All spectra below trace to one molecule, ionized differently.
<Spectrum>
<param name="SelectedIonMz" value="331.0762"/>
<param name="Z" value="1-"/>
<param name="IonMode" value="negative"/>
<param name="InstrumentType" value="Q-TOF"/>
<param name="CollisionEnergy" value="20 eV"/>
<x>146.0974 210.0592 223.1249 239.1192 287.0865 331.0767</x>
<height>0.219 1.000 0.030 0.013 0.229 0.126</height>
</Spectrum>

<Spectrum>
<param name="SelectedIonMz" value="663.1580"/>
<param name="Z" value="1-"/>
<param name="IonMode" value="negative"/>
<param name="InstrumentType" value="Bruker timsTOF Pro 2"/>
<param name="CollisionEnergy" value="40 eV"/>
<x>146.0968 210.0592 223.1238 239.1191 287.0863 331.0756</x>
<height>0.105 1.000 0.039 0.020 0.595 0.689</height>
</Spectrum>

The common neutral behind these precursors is 332.0835 from 331.0762 as [M-H]-, 332.0826 from 663.1580 as [2M-H]-.
Formula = C16H16N2O4S
Fragments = from the [M-H]- precursor, 287.0865 C15H15N2O2S-, 210.0592 C10H12NO2S-, 146.0974 C10H12N-
Smiles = c1cnc(S(=O)(=O)N2CC(C)(C)c3ccccc32)cc1C(=O)O
Name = 2-[(3,3-dimethyl-2,3-dihydro-1H-indol-1-yl)sulfonyl]pyridine-4-carboxylic acid
